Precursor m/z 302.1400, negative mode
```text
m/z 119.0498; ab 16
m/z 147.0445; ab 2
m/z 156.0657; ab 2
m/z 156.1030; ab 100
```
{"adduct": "[M-H]-", "formula": "C17H21NO4", "precursor_ion": "C17H20NO4-", "fragments": "156.1030 C8H14NO2-; 119.0498 C8H7O-", "smiles": "O=C(O)CCC1CCCN(C(=O)C2COc3ccccc32)C1", "name": "3-[1-(2,3-dihydro-1-benzofuran-3-carbonyl)piperidin-3-yl]propanoic acid", "instrument": "Bruker timsTOF Pro 2", "collision_energy": "40 eV", "ccs": "183.3"}
